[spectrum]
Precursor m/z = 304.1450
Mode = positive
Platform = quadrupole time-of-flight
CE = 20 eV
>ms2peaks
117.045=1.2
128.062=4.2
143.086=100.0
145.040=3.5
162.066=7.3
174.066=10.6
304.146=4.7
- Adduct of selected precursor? [M+H]+
- Formulas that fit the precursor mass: C19H17N3O (+1.9 ppm), C7H20F2N7O2P (-2.3 ppm), C8H20ClF2N7O (-2.9 ppm), C15H23ClFNO2 (-8.0 ppm); 29 CHNOPSFCl formulas within 10 ppm
- What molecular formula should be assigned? C19H17N3O
- Precursor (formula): C19H18N3O+
- What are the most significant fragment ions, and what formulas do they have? 174.066 C9H8N3O+; 162.066 C8H8N3O+; 145.040 C8H5N2O+; 143.086 C11H11+; 128.062 C10H8+
- Structure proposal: Cc1nc(C(=O)NC2C3CCc4ccccc4C32)ccc1C#N
